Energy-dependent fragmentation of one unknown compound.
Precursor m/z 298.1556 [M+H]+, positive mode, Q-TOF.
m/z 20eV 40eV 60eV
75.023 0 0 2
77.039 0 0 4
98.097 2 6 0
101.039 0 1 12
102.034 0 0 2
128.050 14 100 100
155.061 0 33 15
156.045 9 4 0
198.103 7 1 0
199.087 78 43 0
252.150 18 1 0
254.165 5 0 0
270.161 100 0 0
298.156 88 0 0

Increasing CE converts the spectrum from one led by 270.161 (C16H20N3O+) to one led by 128.050 (C9H6N+).
{"fragments": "270.161 C16H20N3O+, 252.150 C16H18N3+, 199.087 C12H11N2O+, 155.061 C10H7N2+, 128.050 C9H6N+", "formula": "C17H19N3O2", "smiles": "CC(C)C1C(=O)NCCN1C(=O)c1nccc2ccccc12"}
